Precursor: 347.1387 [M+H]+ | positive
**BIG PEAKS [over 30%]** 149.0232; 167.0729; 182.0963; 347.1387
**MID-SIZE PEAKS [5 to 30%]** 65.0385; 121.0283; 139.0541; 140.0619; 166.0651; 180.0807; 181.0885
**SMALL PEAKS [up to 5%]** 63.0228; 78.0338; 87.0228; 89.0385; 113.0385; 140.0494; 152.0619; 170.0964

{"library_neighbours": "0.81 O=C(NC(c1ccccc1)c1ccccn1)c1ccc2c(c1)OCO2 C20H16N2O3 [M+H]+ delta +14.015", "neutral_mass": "346.1317", "candidate_formulas": "C21H18N2O3 (-0.9 ppm), C16H18F4N2O2 (+2.8 ppm), C15H24Cl2N4O (-3.7 ppm); 40 CHNOPSFCl formulas within 5 ppm", "formula": "C21H18N2O3", "fragments": "182.0963 C13H12N+, 167.0729 C12H9N+, 149.0232 C8H5O3+", "smiles": "Cc1cccc(-c2ncccc2CNC(=O)c2ccc3c(c2)OCO3)c1", "name": "N-{[2-(3-METHYLPHENYL)PYRIDIN-3-YL]METHYL}-2H-1,3-BENZODIOXOLE-5-CARBOXAMIDE", "instrument": "Orbitrap ID-X, MSn scans merged into one pseudo-MS2", "collision_energy": "merged NCE 20/40/45/60"}
